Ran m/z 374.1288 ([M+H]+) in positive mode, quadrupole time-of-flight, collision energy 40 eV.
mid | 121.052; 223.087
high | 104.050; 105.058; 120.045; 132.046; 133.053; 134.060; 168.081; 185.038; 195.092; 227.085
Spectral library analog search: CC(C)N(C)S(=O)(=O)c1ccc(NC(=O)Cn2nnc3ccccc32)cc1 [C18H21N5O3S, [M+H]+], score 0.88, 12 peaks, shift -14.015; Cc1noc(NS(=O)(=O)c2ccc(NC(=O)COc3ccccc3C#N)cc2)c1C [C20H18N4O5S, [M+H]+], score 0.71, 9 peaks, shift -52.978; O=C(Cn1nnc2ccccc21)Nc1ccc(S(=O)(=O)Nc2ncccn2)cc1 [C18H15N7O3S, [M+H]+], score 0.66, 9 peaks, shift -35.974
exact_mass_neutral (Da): 373.1209
Which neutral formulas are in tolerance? C17H19N5O3S (+1.8 ppm), C12H26Cl2N5O2P (+3.8 ppm), C8H20ClF4N7O3 (-9.9 ppm); 104 CHNOPSFCl formulas within 10 ppm
Assigned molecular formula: C17H19N5O3S
What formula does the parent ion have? C17H20N5O3S+
Exercise: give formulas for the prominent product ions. 134.060 C8H8NO+; 132.046 C8H6NO+; 104.050 C7H6N+
What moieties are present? amide, sulfonamide, benzene ring
Translate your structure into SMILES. c1cc(S(=O)(=O)NC(C)C)ccc1NC(=O)Cn1nnc2ccccc21
Any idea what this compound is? 2-(1H-1,2,3-benzotriazol-1-yl)-N-{4-[(propan-2-yl)sulfamoyl]phenyl}acetamide
